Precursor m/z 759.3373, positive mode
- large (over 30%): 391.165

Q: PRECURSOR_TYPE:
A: [2M+Na]+
Q: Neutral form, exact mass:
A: 368.1736
Q: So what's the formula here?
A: C21H24N2O4
Q: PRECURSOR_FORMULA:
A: C42H48N4NaO8+
Q: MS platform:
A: Bruker timsTOF Pro 2
Q: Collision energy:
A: 40 eV
Q: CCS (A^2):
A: 269.8
